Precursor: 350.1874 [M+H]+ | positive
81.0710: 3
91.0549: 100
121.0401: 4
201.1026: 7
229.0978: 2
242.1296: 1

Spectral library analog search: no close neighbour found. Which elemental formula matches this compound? C21H23N3O2. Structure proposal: CN(Cc1ccccc1)C(=O)c1ccc(NC(=O)C2(C)CC=CC2)nc1. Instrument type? Bruker timsTOF Pro 2. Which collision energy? 40 eV. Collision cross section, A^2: 192.9.
